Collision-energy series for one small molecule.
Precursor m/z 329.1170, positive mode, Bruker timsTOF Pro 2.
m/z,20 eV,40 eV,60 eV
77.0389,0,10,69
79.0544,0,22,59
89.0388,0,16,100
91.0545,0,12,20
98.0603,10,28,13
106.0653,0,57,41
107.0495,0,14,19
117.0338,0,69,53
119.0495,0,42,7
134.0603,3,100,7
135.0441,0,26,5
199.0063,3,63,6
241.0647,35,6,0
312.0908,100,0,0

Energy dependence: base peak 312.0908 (C14H18NO5S+) at low CE -> 89.0388 (C7H5+) at high CE.
Question: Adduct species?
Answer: [M+H]+
Question: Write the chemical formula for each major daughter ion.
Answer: 312.0908 C14H18NO5S+; 241.0647 C10H13N2O3S+; 134.0603 C8H8NO+; 119.0495 C8H7O+; 117.0338 C8H5O+; 106.0653 C7H8N+; 98.0603 C5H8NO+; 91.0545 C7H7+
Question: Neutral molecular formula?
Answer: C14H20N2O5S
Question: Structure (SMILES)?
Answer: COCC1CN(S(=O)(=O)c2ccc(C)c(C(N)=O)c2)CCO1
Question: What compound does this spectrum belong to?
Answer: 5-{[2-(methoxymethyl)morpholin-4-yl]sulfonyl}-2-methylbenzamide
